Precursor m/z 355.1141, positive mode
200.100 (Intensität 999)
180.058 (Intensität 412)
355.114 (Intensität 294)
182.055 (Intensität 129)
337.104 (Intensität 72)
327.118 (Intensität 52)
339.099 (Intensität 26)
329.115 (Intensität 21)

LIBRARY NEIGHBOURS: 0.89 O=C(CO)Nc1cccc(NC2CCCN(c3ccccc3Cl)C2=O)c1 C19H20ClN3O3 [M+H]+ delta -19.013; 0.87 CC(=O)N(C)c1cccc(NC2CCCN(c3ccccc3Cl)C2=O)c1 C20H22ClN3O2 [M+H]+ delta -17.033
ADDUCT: [M+H]+
NEUTRAL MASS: 354.1059
FORMULA: C16H17ClF2N4O
FRAGMENTS: 337.104 C16H16ClF2N4+, 327.118 C15H18ClF2N4+, 200.100 C9H12F2N3+, 180.058 C10H11ClN+
GROUPS: lactam, benzene ring, pyrazole, aryl chloride
SMILES: O=C1C(Nc2cnn(CC(F)F)c2)CCCN1c1ccccc1Cl
INSTRUMENT: Bruker timsTOF Pro 2
COLLISION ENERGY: 20 eV
CCS: 179.2
